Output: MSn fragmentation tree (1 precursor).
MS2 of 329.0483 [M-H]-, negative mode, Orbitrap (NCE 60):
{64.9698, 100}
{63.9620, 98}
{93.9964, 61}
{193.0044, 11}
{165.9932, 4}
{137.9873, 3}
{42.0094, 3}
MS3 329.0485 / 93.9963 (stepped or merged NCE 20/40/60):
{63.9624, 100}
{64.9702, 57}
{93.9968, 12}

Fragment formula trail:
C12H14ClN4O3S-, minus C11H10ClN3O gives CH4NO2S-
1. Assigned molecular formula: C12H15ClN4O3S
2. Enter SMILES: CNS(=O)(=O)CCn1cc(-c2ccc(OC)cc2Cl)nn1
